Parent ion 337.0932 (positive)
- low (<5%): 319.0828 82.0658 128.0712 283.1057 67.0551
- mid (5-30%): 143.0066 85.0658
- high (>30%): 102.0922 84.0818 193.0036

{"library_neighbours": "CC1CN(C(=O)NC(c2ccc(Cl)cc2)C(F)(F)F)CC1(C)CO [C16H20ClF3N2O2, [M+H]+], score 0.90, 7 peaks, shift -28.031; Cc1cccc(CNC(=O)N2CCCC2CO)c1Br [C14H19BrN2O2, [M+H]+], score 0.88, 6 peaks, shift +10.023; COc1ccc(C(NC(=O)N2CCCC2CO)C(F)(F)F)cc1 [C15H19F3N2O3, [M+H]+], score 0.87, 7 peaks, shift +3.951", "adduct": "[M+H]+", "candidate_formulas": "C16H20Cl2F2O (0.0 ppm), C14H16ClF3N2O2 (+2.0 ppm), C16H17ClN2O4 (-5.2 ppm); 94 CHNOPSFCl formulas within 10 ppm", "formula": "C14H16ClF3N2O2", "precursor_ion": "C14H17ClF3N2O2+", "fragments": "319.0828 C14H15ClF3N2O+; 193.0036 C8H5ClF3+; 102.0922 C5H12NO+; 85.0658 C5H9O+; 84.0818 C5H10N+", "rdbe": "6", "groups": "alcohol; urea; benzene ring; pyrrolidine; trifluoromethyl; aryl chloride", "smiles": "O=C(NC(c1ccc(Cl)cc1)C(F)(F)F)N1CCCC1CO", "name": "(2S)-N-[1-(4-chlorophenyl)-2,2,2-trifluoroethyl]-2-(hydroxymethyl)pyrrolidine-1-carboxamide", "instrument": "Bruker timsTOF Pro 2", "collision_energy": "40 eV", "ccs": "175.4"}
